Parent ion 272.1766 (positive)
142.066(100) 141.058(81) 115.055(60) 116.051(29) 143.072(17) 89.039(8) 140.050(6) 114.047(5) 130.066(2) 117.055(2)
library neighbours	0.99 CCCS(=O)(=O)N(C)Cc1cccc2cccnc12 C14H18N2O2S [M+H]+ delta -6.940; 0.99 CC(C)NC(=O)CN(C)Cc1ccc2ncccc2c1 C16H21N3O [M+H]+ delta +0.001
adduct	[M+H]+
formula	C16H21N3O
smiles	CC(C)C(C)(NCc1ccc2ncccc2c1)C(N)=O
instrument	Bruker timsTOF Pro 2
collision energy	60 eV
ccs	169.2
